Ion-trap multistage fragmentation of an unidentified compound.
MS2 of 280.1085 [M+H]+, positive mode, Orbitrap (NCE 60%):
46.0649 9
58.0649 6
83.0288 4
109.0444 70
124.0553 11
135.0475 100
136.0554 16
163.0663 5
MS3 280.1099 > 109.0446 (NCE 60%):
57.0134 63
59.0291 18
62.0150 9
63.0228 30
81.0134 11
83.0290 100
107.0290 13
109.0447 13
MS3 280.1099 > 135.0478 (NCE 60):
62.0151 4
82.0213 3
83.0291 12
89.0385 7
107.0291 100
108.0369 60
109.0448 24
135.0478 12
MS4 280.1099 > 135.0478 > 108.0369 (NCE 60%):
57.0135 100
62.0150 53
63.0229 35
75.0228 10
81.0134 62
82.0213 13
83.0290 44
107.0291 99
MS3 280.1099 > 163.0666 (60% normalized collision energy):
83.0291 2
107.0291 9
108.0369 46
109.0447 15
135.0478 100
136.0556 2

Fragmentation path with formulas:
C13H15FN3O3+ -(C6H9N3O3)-> C7H6F+
C13H15FN3O3+ -(C4H7NO3)-> C9H8FN2+
1. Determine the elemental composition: C13H14FN3O3
2. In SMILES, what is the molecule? CN(C)C(=O)Cn1c(Cc2ccc(F)cc2)noc1=O
